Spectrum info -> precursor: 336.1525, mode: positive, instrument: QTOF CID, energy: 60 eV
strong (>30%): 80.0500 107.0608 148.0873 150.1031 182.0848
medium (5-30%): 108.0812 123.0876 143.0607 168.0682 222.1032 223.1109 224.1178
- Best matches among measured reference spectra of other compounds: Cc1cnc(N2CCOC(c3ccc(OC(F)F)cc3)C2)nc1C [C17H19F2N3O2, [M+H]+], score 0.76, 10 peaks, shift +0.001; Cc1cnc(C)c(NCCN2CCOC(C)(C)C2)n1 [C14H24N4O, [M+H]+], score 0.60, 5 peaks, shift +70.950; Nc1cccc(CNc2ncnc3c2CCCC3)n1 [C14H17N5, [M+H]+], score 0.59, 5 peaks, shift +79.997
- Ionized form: [M+H]+
- What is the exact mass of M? 335.1445
- Formulas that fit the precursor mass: C12H25N5O2S2 (+0.8 ppm), C17H19F2N3O2 (+2.1 ppm), C15H24F2NO3P (-2.9 ppm), C10H24F3N5S2 (+8.1 ppm); 45 CHNOPSFCl formulas within 10 ppm
- Best-fit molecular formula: C17H19F2N3O2
- Proposed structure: Cc1cnc(N2CCOC(c3cccc(OC(F)F)c3)C2)nc1C
